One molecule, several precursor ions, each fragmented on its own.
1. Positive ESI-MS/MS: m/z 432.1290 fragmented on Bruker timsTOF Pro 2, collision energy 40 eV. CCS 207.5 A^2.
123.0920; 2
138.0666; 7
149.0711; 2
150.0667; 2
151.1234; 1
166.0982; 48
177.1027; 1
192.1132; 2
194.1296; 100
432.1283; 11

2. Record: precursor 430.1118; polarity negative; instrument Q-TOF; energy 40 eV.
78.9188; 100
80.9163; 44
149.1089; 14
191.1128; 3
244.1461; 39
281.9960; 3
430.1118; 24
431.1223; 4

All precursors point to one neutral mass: 431.1217 from 432.1290 as [M+H]+, 431.1191 from 430.1118 as [M-H]-.
formula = C21H26BrN3O2
fragments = from the [M+H]+ precursor, 194.1296 C10H16N3O+, 166.0982 C8H12N3O+
smiles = CCN(CC)c1ccc(C(=O)NC2(c3cccc(Br)c3)CCOCC2)cn1
name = N-[4-(3-bromophenyl)oxan-4-yl]-6-(diethylamino)pyridine-3-carboxamide
